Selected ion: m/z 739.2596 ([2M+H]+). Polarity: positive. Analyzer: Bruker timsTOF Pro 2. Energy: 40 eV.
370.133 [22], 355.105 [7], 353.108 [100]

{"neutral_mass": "369.1255", "formula": "C17H21ClFN3O3"}
